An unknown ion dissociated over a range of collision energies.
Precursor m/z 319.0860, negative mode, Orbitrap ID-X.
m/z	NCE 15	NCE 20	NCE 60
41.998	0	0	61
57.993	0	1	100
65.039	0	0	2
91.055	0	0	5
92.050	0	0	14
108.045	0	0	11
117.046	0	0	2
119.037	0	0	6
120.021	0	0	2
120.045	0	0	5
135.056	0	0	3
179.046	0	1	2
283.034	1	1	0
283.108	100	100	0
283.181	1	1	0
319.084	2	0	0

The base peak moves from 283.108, C16H15N2O3-, at the lowest energy to 57.993, CNO2-, at the highest.
Q: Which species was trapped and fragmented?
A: [M+Cl]-
Q: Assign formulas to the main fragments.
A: 283.108 C16H15N2O3-, 108.045 C6H6NO-, 92.050 C6H6N-, 57.993 CNO2-, 41.998 CNO-
Q: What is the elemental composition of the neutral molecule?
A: C16H16N2O3
Q: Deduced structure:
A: O=C(NO)c1cccc(C(=O)NCCc2ccccc2)c1
